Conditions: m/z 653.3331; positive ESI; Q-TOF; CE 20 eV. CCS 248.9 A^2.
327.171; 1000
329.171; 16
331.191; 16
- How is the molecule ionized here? [2M+H]+
- Elemental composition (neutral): C19H22N2O3
